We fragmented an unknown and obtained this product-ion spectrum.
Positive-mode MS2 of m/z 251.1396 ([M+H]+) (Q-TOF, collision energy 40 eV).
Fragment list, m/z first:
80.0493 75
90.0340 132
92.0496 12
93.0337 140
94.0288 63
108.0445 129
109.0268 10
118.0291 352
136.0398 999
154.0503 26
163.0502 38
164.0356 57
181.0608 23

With [M+H]+ as the ion type, we get M = 251.1396 - 1.0073 = 250.1323.
10 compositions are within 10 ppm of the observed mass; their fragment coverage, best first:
C13H18N2O3 +2.3 ppm, 97%
C8H19ClN6O +5.7 ppm, 52%
C11H15FN6 -7.6 ppm, 11%
C7H19N6O2P +6.4 ppm, 7%
C11H20F2N2S +3.2 ppm, 6%
Record: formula C13H18N2O3; mass accuracy +2.3 ppm; RDBE 6; chosen by fragment support.
What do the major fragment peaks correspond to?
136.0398 C7H6NO2+, loss of C6H13NO
118.0291 C7H4NO+, loss of C6H15NO2
108.0445 C6H6NO+, loss of C7H13NO2
90.0340 C6H4N+, loss of C7H15NO3
80.0493 C5H6N+, loss of C8H13NO3
Structural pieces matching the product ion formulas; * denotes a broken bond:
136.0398 *c1ccc(C(=O)O)c(C)n1
90.0340 *c1ccc(*)c(C)n1
We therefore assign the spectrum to Cc1nc(C(=O)NC(C)C(C)C)ccc1C(=O)O, a compound of formula C13H18N2O3.
